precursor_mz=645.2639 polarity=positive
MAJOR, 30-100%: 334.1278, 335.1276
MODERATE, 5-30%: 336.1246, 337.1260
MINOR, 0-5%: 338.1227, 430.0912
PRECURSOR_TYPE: [2M+Na]+
Give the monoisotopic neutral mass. 311.1382
Predicted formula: C16H17N5O2
Can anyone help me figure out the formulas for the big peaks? 334.1278 C16H17N5NaO2+
From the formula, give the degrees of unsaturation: 11
Instrument: Bruker timsTOF Pro 2
Collision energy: 20 eV
Collision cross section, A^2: 232.2
